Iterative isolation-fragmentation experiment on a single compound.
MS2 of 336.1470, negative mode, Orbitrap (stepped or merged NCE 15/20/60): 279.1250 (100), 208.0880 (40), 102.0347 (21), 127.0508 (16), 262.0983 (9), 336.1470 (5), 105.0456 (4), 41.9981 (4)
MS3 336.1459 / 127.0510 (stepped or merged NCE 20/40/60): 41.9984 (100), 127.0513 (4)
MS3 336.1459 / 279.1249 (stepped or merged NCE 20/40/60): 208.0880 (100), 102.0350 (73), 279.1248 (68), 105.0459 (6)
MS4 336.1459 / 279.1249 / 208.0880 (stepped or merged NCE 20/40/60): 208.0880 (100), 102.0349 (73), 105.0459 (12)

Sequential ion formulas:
C18H18N5O2-, minus C13H11N3 gives C5H7N2O2-
C18H18N5O2-, minus C2H3NO gives C16H15N4O-, minus C3H5NO gives C13H10N3-
How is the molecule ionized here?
[M-H]-
Empirical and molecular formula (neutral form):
C18H19N5O2
SMILES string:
CNC(=O)NCCC(=O)Nc1ccc(-n2ncc3ccccc32)cc1
